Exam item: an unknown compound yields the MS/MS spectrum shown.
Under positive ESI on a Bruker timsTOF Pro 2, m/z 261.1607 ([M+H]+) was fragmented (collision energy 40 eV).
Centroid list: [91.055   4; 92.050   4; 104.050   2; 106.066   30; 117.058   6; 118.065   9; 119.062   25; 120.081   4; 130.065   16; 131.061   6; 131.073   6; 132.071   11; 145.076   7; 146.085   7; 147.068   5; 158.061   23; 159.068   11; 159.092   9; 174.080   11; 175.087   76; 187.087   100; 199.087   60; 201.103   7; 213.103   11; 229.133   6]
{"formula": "C15H20N2O2", "smiles": "CCC(COC)Nc1cccc(-c2nc(C)co2)c1"}
